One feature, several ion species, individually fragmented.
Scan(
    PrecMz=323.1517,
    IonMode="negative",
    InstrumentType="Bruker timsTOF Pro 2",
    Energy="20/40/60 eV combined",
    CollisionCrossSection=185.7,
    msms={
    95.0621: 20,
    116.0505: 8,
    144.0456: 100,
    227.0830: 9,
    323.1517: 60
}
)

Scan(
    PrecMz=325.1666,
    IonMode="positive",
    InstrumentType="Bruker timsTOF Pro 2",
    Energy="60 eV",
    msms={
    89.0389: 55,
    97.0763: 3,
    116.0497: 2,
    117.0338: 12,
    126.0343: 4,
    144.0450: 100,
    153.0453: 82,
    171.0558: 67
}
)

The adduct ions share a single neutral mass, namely 324.1590 from 323.1517 as [M-H]-; 324.1593 from 325.1666 as [M+H]+.
Assigned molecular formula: C18H20N4O2. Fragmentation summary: from the [M-H]- precursor, 227.0830 C13H11N2O2-, 144.0456 C9H6NO-, 116.0505 C8H6N-, 95.0621 C5H7N2-. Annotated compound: N-[1-(3,5-dimethyl-1H-pyrazol-1-yl)propan-2-yl]-1-oxo-1,2-dihydroisoquinoline-3-carboxamide. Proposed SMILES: Cc1cc(C)n(CC(C)NC(=O)c2cc3ccccc3c(=O)[nH]2)n1.
